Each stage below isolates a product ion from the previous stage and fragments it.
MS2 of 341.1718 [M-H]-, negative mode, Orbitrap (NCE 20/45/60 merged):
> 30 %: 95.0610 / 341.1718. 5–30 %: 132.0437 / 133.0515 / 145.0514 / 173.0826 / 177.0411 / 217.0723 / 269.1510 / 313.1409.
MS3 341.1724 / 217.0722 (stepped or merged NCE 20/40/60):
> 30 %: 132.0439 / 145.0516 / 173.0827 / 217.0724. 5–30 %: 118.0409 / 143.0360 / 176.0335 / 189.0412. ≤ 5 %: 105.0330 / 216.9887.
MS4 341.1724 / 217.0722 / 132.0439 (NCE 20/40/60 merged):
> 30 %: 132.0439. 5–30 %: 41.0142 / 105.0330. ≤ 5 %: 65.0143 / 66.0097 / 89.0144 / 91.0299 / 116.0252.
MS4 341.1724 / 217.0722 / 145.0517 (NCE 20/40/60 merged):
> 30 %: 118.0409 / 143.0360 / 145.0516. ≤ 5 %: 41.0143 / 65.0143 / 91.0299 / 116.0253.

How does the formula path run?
C17H21N6O2-, minus C7H12N2 gives C10H9N4O2-, minus C4H5O2 gives C6H4N4-
C17H21N6O2-, minus C7H12N2 gives C10H9N4O2-, minus C3H4O2 gives C7H5N4-
formula	C17H22N6O2
smiles	CCn1c(NCCCn2nc(C)cc2C)nc2cc(C(=O)O)cnc21
